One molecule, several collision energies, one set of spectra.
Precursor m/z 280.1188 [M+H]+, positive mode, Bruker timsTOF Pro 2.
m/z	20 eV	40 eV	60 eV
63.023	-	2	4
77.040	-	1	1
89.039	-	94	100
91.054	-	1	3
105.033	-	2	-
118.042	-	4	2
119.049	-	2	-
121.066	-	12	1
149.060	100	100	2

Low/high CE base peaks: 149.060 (C9H9O2+) / 89.039 (C7H5+).
1. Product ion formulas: 149.060 C9H9O2+; 121.066 C8H9O+; 89.039 C7H5+
2. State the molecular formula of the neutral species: C14H17NO5
3. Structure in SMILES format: COCc1ccc(C(=O)N2CCOCC2C(=O)O)cc1
